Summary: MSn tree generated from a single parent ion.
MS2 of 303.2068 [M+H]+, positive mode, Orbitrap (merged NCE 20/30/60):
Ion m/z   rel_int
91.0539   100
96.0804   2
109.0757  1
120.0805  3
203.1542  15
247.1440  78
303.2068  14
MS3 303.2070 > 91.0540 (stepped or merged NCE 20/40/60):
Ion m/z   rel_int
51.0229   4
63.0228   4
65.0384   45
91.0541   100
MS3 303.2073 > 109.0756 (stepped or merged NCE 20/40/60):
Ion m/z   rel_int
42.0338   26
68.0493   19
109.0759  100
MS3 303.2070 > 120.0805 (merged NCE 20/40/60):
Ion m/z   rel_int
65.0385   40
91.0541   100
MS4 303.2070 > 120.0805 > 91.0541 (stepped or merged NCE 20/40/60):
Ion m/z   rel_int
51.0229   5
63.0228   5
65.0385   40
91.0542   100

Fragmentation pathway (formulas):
C18H27N2O2+ -(C11H20N2O2)-> C7H7+
C18H27N2O2+ -(C12H18O2)-> C6H9N2+
C18H27N2O2+ -(C10H17NO2)-> C8H10N+ -(CH3N)-> C7H7+
{"formula": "C18H26N2O2", "smiles": "CC(C)(C)OC(=O)N1CCC2(CN(Cc3ccccc3)C2)C1", "name": "tert-butyl 2-benzyl-2,6-diazaspiro[3.4]octane-6-carboxylate"}
